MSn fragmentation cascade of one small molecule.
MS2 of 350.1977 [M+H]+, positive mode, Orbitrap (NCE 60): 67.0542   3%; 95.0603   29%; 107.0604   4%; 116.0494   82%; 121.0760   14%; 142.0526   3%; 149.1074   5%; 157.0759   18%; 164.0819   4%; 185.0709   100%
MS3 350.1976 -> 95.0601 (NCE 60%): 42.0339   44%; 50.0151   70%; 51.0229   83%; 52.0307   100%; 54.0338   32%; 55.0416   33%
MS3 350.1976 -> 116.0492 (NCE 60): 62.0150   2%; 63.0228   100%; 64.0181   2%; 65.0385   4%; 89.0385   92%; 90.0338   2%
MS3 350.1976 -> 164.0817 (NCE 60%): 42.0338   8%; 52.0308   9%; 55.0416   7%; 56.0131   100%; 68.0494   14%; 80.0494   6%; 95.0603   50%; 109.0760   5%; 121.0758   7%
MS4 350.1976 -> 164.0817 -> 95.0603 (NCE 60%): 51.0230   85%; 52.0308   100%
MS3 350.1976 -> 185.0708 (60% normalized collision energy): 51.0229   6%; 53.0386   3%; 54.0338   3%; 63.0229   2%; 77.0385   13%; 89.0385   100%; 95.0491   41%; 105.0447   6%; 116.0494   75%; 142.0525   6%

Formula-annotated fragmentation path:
C20H24N5O+ -(C15H17N3O)-> C5H7N2+
C20H24N5O+ -(C12H18N4O)-> C8H6N+
C20H24N5O+ -(C12H14N2)-> C8H10N3O+ -(C3H3NO)-> C5H7N2+
C20H24N5O+ -(C9H15N3)-> C11H9N2O+
formula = C20H23N5O
smiles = Cn1nc(-c2ccccc2)cc1C(=O)N1CCC(c2ccnn2C)CC1
